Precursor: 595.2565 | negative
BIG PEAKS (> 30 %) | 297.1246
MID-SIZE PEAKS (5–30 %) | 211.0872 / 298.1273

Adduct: [2M-H]-
Formula: C17H18N2O3
Precursor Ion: C34H35N4O6-
Fragments: 297.1246 C17H17N2O3-; 211.0872 C13H11N2O-
Smiles: CC(CN(C(=O)c1ccc2ncccc2c1)C1CC1)C(=O)O
Instrument: Bruker timsTOF Pro 2
Collision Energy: 20 eV
Ccs: 230.5
